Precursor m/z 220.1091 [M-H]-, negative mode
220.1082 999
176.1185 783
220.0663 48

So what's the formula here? C11H15N3O2
Which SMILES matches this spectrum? CN1CCN(c2cc(C(=O)O)ccn2)CC1
MS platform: Orbitrap ID-X
CE: 20% (normalized)
